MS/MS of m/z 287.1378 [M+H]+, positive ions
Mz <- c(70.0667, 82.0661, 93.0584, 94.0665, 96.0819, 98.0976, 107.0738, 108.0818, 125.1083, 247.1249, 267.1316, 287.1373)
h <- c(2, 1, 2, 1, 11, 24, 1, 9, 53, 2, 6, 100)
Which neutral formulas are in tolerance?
C8H22N4O5S (-2.0 ppm), C13H22ClF3O (-2.1 ppm), C14H17F3N2O (+4.3 ppm); 30 CHNOPSFCl formulas within 10 ppm
Assigned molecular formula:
C14H17F3N2O
Which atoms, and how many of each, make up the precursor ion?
C14H18F3N2O+
Main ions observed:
267.1316 C14H17F2N2O+, 125.1083 C7H13N2+, 98.0976 C6H12N+, 96.0819 C6H10N+
Report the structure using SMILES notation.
CN1CCC(NC(=O)C(F)(F)c2ccc(F)cc2)CC1
Instrument:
Bruker timsTOF Pro 2
Energy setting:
stepped 20/40/60 eV
